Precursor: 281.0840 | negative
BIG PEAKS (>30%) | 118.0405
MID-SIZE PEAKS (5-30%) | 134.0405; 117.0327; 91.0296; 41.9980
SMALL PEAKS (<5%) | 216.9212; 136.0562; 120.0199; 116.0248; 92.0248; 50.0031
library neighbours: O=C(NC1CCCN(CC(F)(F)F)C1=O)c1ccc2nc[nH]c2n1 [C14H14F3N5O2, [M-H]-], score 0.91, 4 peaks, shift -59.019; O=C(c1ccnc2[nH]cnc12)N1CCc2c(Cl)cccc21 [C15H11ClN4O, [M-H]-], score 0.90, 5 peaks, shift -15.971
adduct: [M-H]-
candidate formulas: C15H11FN4O (-1.5 ppm), C9H19ClN4O2S (-1.6 ppm), C11H20Cl2N2O2 (+3.9 ppm), C12H17F3O2S (+4.0 ppm), C10H14N6O2S (+4.9 ppm); 19 CHNOPSFCl formulas within 5 ppm
formula: C15H11FN4O
smiles: O=C(c1ccnc2nc[nH]c12)N1CCc2ccc(F)cc21
instrument: Orbitrap ID-X
collision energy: NCE 60
